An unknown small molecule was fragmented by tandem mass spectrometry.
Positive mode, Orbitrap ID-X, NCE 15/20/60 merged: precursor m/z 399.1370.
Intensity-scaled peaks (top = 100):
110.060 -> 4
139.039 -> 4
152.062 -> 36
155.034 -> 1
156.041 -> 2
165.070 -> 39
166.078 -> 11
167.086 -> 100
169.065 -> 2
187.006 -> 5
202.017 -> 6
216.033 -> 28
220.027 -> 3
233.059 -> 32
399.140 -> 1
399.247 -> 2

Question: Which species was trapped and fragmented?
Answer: [M+H]+
Question: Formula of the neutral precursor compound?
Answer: C21H22N2O4S
Question: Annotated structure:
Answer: Cc1oc(C)c(S(N)(=O)=O)c1C(=O)N(C)Cc1ccccc1-c1ccccc1
